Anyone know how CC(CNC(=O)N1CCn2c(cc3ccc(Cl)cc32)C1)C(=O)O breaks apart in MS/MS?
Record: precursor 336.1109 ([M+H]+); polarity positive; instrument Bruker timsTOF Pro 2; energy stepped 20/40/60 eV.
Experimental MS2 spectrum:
- Abundant, 30-100%: 143.0736 [C10H9N+], 164.0267 [C9H7ClN+], 178.0420 [C10H9ClN+], 198.0791, 207.0679 [C11H12ClN2+], 233.0480 [C12H10ClN2O+], 262.0747 [C13H13ClN3O+], 318.1002 [C16H17ClN3O2+]
CCS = 175.5
